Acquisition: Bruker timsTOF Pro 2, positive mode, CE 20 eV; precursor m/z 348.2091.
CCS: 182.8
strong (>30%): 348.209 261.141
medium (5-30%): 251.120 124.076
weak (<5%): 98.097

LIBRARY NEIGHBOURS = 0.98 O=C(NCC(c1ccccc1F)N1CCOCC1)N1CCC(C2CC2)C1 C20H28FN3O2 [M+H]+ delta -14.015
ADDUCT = [M+H]+
CANDIDATE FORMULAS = C19H26FN3O2 (+2.6 ppm), C11H25N9O4 (-3.2 ppm), C13H28F3N3O4 (-3.9 ppm), C16H30FN3O2S (-7.1 ppm), C16H27F6N (-8.5 ppm); 28 CHNOPSFCl formulas within 10 ppm
FORMULA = C19H26FN3O2
FRAGMENTS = 261.141 C15H18FN2O+; 251.120 C13H16FN2O2+; 124.076 C7H10NO+
NEUTRAL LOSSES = C4H9NO (morpholine) to 261.141
SMILES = O=C(NCC(c1ccccc1F)N1CCOCC1)N1CCC2CC2C1
